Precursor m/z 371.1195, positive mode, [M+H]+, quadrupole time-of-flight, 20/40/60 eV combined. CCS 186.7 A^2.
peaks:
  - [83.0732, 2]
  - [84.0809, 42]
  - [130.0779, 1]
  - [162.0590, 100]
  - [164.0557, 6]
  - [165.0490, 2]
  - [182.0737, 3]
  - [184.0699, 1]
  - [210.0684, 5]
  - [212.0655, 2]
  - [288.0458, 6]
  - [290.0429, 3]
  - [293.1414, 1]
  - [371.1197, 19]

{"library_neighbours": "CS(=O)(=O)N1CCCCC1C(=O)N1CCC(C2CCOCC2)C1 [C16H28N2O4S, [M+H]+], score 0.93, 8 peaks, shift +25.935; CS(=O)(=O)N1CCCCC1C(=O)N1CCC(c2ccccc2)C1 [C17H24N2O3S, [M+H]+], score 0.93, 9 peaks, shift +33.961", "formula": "C17H23ClN2O3S", "smiles": "CS(=O)(=O)N1CCCCC1C(=O)N1CCC(c2ccc(Cl)cc2)C1"}
